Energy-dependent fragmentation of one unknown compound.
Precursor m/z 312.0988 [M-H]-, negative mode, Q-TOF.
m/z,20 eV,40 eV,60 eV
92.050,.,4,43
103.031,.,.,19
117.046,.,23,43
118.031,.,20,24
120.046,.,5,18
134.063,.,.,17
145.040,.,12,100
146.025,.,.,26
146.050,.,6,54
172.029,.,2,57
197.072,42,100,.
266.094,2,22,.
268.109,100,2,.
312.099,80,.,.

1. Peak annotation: 268.109 C15H14N3O2-, 266.094 C15H12N3O2-, 197.072 C12H9N2O-, 172.029 C9H4N2O2-, 146.050 C8H6N2O-, 146.025 C8H4NO2-, 134.063 C8H8NO-, 120.046 C7H6NO-
2. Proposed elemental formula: C16H15N3O4
3. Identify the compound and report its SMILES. CC(NC(=O)c1ccc(NC(=O)c2ccccn2)cc1)C(=O)O
